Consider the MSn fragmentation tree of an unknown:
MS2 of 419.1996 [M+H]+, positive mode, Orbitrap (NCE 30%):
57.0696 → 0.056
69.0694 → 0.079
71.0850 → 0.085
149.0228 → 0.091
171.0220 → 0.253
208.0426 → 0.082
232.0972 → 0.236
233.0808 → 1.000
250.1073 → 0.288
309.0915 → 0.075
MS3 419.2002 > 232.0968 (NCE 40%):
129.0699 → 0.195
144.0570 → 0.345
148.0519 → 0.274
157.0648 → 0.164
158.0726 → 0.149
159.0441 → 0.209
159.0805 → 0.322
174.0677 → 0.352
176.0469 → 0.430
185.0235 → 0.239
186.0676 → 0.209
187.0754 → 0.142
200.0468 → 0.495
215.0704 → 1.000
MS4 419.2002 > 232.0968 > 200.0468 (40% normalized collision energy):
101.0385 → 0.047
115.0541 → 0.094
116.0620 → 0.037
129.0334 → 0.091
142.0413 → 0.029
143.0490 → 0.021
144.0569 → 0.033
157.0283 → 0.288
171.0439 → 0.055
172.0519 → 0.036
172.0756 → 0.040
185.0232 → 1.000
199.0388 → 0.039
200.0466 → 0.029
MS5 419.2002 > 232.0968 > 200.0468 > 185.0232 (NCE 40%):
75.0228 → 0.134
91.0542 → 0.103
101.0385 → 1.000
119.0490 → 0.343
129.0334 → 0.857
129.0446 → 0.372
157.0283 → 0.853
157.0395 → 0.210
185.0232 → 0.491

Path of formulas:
C22H31N2O4S+ -(C9H17NOS)-> C13H14NO3+ -(CH6N)-> C12H8O3+ -(CH3)-> C11H5O3+
Q: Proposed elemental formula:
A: C22H30N2O4S
Q: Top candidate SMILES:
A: COc1ccc(OC)c(C2NC(=S)NC(C)=C2C(=O)OC2CCC(C)C(C)C2)c1
